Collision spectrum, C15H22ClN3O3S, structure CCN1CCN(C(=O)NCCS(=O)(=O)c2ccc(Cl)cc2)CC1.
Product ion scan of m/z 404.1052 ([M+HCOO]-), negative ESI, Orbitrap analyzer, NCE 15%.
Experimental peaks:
44.9977,1.00
61.9877,0.02
174.9619,0.05 "C6H4ClO2S-"
188.9776,0.16 "C7H6ClO2S-"
358.0995,0.16 "C15H21ClN3O3S-"
